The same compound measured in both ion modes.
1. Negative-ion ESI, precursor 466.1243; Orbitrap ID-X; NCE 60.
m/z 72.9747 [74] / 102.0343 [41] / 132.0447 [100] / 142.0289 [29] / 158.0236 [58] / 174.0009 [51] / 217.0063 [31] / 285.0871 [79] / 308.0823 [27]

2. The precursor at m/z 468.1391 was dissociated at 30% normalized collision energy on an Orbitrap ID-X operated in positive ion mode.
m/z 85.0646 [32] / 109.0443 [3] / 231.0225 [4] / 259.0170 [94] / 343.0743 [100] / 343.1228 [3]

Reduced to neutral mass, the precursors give 467.1316 from 466.1243 as [M-H]-; 467.1318 from 468.1391 as [M+H]+.
1. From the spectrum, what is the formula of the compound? C24H22FN3O4S
2. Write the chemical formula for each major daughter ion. from the [M-H]- precursor, 102.0343 C7H4N-, 72.9747 C2HOS-
3. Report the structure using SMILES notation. O=C(CSc1nc2c(oc3ccccc32)c(=O)n1CC1CCCO1)NCc1ccc(F)cc1
